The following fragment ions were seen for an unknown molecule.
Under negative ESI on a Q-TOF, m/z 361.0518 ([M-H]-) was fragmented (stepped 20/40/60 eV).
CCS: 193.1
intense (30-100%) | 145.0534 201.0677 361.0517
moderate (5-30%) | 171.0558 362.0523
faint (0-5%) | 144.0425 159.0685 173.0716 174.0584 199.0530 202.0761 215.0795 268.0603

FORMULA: C18H16Cl2N2O2
SMILES: CN(Cc1ccc(Cl)cc1Cl)C(=O)c1ccc2c(c1)CCC(=O)N2
